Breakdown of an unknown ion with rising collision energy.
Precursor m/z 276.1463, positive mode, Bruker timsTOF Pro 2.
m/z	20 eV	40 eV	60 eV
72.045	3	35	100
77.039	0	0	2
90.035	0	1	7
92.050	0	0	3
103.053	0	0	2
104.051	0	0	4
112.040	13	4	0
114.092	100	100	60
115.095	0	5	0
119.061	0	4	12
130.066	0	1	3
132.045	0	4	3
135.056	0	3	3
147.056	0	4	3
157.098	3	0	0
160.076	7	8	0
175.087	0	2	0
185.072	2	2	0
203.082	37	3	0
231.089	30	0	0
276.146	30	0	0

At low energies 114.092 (C6H12NO+) dominates the spectrum; 72.045 (C3H6NO+) does so at high energies.
Adduct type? [M+H]+
Key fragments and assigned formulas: 231.089 C11H11N4O2+; 114.092 C6H12NO+; 72.045 C3H6NO+
Anyone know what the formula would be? C13H17N5O2
Annotated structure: CN(C)C(=O)CCCn1nnn(-c2ccccc2)c1=O
